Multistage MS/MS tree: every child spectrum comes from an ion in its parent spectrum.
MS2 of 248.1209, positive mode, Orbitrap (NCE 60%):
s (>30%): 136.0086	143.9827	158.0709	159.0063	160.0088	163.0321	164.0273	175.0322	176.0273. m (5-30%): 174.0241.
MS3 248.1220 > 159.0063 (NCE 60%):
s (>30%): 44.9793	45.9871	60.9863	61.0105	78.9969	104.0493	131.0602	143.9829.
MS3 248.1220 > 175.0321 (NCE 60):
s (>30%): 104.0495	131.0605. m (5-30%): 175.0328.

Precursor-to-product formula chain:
C13H18N3S+ -(C4H11N)-> C9H7N2S+
- Which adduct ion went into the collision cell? [M+H-H2O]+
- Formula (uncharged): C13H19N3OS
- Which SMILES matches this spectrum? CC(C)(C)CC(O)CNc1ncnc2ccsc12
